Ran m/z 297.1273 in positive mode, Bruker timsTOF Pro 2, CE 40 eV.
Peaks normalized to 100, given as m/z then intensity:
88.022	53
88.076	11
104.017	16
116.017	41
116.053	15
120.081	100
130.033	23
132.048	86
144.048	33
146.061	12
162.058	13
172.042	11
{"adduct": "[M+H]+", "neutral_mass": "296.1195", "precursor_ion": "C14H21N2O3S+", "fragments": "144.048 C6H10NOS+; 132.048 C5H10NOS+; 120.081 C8H10N+; 116.017 C4H6NOS+; 88.022 C3H6NS+", "formula": "C14H20N2O3S", "rdbe": "6", "groups": "amide; alcohol; thioether; benzene ring", "smiles": "Cc1ccc(NC(=O)CSCC(=O)NCCCO)cc1"}
